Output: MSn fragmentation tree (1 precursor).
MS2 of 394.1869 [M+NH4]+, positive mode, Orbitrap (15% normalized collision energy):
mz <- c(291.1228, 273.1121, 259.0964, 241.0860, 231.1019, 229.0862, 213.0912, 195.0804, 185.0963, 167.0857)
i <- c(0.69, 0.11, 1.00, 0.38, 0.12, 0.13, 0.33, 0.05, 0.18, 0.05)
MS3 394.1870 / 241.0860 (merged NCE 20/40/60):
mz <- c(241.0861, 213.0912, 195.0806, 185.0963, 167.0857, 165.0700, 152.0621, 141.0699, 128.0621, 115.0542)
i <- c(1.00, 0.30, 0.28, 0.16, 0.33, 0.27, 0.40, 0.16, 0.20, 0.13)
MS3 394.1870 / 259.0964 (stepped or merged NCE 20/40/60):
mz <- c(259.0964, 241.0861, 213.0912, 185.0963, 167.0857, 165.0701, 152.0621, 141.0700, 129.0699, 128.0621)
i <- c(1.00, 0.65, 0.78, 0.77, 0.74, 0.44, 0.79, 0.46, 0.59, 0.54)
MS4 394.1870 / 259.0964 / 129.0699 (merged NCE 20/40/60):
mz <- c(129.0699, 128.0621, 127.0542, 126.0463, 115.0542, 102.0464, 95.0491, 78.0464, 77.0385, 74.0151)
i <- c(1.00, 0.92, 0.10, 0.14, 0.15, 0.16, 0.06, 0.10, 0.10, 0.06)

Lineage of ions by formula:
C20H28NO7+, minus C5H15NO4 gives C15H13O3+
C20H28NO7+, minus C5H13NO3 gives C15H15O4+
Write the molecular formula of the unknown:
C20H24O7
Superclass/class:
Terpene lactones
Any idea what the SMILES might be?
C=C(C)C(=O)OC1C(C=O)=CCCC(CO)=CC2OC(=O)C(=C)C2C1OC
